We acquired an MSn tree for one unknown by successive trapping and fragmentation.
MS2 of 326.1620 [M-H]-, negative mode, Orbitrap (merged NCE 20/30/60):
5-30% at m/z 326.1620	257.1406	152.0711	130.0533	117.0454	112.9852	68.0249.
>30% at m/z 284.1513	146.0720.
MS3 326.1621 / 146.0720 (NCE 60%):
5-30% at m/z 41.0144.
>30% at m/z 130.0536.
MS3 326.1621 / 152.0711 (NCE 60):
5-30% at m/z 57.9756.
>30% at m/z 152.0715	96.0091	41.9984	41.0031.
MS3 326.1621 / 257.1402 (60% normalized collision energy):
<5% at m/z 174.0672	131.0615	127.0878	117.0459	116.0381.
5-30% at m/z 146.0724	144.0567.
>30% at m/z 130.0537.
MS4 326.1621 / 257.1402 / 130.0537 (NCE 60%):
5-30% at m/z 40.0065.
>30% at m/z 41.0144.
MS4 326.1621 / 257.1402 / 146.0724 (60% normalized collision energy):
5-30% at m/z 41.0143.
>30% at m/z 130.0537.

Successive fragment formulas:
C17H20N5O2-, minus C9H12N2O2 gives C8H8N3-
C17H20N5O2-, minus C9H10N4 gives C8H10NO2-
C17H20N5O2-, minus C3H3NO gives C14H17N4O-, minus C6H11N2O gives C8H6N2-
C17H20N5O2-, minus C3H3NO gives C14H17N4O-, minus C6H9NO gives C8H8N3-
1. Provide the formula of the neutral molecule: C17H21N5O2
2. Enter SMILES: CC(=O)N1CCCCC1C(=O)NCc1cccc(-n2cncn2)c1
